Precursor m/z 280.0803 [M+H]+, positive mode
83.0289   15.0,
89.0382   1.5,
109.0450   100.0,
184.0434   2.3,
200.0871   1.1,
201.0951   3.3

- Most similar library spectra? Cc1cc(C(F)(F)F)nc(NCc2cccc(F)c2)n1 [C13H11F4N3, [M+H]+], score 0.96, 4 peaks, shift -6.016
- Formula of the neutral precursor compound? C14H14FNO2S
- Which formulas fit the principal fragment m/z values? 201.0951 C13H12FN+, 109.0450 C7H6F+
- Do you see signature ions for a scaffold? 109.0450 = fluorobenzyl
- What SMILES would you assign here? CS(=O)(=O)c1cccc(NCc2cccc(F)c2)c1
- Instrument: Bruker timsTOF Pro 2
- Energy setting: stepped 20/40/60 eV
- Collision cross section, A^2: 166.9
